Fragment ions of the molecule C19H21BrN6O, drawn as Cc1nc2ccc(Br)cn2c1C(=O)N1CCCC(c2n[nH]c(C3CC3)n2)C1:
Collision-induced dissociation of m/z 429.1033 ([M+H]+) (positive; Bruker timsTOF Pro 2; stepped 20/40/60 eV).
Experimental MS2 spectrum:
BIG PEAKS (over 30%): [219.1247	236.9666	429.1043]
MID-SIZE PEAKS (5 to 30%): [130.0529	155.9448	167.9451	174.1030	176.1192	202.0985	208.9716	210.9871]
SMALL PEAKS (up to 5%): [122.0717	148.0877	162.1028]
